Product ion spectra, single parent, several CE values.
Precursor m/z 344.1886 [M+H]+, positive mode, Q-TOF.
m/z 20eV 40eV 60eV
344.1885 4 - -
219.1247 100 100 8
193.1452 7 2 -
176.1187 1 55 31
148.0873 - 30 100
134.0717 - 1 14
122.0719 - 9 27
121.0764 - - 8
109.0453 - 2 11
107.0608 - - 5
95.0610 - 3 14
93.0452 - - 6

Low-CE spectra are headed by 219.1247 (C11H15N4O+); high-CE spectra are headed by 148.0873 (C8H10N3+).
Q: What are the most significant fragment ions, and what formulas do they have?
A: 219.1247 C11H15N4O+, 176.1187 C10H14N3+, 148.0873 C8H10N3+, 134.0717 C7H8N3+, 109.0453 C7H6F+
Q: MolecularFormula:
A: C18H22FN5O
Q: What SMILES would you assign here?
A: Cc1ccc(N2CCCC(NC(=O)NCc3cccc(F)c3)C2)nn1
